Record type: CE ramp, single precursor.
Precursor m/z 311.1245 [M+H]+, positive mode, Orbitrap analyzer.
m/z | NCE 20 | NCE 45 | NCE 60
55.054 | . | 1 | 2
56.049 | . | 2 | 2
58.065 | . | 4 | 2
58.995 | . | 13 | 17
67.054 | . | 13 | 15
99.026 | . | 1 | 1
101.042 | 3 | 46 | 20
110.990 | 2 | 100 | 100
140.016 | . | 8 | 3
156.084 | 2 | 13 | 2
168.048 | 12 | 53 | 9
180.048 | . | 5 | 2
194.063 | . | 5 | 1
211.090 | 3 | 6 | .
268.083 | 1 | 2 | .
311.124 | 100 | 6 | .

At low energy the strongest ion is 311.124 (C15H23N2OS2+), but at high energy 110.990 (C5H3OS+) outgrows it.
Question: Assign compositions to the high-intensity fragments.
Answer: 168.048 C8H10NOS+; 156.084 C8H14NS+; 110.990 C5H3OS+; 101.042 C5H9S+; 67.054 C5H7+; 58.995 C2H3S+
Question: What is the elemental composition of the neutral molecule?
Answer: C15H22N2OS2
Question: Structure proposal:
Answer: O=C(c1cccs1)N1CCCN(C2CCSCC2)CC1
